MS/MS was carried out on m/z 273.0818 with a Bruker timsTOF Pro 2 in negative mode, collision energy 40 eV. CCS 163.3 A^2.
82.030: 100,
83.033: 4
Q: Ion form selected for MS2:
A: [M-H]-
Q: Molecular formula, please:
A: C13H14N4OS
Q: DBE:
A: 9
Q: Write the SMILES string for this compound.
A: CCc1nc(NCc2nocc2C)c2ccsc2n1
